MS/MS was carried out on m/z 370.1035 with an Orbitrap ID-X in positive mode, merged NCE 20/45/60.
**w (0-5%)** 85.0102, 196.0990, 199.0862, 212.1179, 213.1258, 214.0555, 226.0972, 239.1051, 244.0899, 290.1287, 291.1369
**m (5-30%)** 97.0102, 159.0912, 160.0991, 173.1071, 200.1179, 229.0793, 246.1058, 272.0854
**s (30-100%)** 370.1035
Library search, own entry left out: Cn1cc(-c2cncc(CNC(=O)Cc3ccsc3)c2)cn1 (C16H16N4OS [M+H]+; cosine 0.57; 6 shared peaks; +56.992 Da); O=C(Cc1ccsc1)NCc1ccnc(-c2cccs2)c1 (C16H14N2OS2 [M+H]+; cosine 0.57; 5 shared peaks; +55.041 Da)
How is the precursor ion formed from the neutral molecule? [M+H]+
Neutral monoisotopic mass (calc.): 369.0970
MolecularFormula: C19H19N3OS2
Annotated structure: C1SCc2nn(-c3cccc(C)c3C)c(NC(=O)Cc3cccs3)c21
